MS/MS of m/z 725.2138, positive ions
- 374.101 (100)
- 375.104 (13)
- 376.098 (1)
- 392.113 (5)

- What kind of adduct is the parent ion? [2M+Na]+
- Neutral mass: 351.1116
- Which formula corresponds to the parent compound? C15H20F3NO3S
- Which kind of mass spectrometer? Bruker timsTOF Pro 2
- CE: 20/40/60 eV combined
- Collision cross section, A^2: 272.4
